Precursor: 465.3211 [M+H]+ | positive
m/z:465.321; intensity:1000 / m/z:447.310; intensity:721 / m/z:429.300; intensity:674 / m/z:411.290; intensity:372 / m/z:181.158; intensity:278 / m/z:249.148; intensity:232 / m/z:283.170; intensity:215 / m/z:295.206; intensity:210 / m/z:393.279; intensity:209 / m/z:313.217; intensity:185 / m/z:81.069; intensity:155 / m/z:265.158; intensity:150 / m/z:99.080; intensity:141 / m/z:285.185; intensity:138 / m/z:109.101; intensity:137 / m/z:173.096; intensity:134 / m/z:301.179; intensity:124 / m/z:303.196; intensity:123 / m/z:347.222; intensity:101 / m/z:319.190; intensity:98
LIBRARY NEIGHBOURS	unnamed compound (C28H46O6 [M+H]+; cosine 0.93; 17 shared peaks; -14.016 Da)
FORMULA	C27H44O6
FRAGMENTS	447.310 C27H43O5+; 429.300 C27H41O4+; 411.290 C27H39O3+; 249.148 C15H21O3+; 181.158 C12H21O+
NAME	Ponasterone A
SMILES	CC(C)CCC(O)C(C)(O)C1CCC2(O)C3=CC(=O)C4CC(O)C(O)CC4(C)C3CCC12C
REPORTED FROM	Taxus cuspidata, Taxus brevifolia, among others
INSTRUMENT	Orbitrap ID-X
COLLISION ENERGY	NCE 20%
